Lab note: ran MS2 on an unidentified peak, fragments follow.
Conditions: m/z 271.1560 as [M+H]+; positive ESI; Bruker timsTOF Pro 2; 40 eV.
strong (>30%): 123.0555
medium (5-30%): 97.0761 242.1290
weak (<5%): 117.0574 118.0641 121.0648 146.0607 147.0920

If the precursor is [M+H]+, then M = 271.1560 - 1.0073 = 270.1487 Da.
Even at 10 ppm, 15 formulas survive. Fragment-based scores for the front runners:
C12H19FN4O2 -1.8 ppm, 95%
C15H18N4O +2.5 ppm, 98%
C13H23N2O2P -3.7 ppm, 90%
C14H23ClN2O -4.3 ppm, 88%
Consensus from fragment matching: C15H18N4O (+2.5 ppm error, RDBE 9).
Major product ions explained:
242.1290 C14H16N3O+, loss of CH3N
147.0920 C9H11N2+, loss of C6H8N2O
146.0607 C9H8NO+, loss of C6H11N3
123.0555 C6H7N2O+, loss of C9H12N2
97.0761 C5H9N2+, loss of C10H10N2O
Cleaved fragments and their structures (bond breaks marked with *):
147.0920 *Nc1ccc2c(c1)CNCC2
123.0555 *C(=O)c1cc(C)nn1C
97.0761 *c1cc(C)nn1C
Formula C15H18N4O - structure C(=O)(Nc1ccc2c(c1)CNCC2)c1cc(C)nn1C.
